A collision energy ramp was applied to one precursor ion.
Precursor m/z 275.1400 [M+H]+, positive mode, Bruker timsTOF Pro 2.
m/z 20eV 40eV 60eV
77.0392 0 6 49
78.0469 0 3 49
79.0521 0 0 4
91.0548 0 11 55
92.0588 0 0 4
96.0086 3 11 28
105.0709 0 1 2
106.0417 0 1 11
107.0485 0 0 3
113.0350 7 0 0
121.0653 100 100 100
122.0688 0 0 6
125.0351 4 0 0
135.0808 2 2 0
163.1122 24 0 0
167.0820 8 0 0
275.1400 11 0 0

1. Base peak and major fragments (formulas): 163.1122 C11H15O+; 121.0653 C8H9O+; 106.0417 C7H6O+; 96.0086 C4H2NO2+; 91.0548 C7H7+; 78.0469 C6H6+; 77.0392 C6H5+
2. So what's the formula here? C15H18N2O3
3. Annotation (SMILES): COc1ccc(CC(C)CNC(=O)c2ccon2)cc1
4. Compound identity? N-[3-(4-methoxyphenyl)-2-methylpropyl]-1,2-oxazole-3-carboxamide
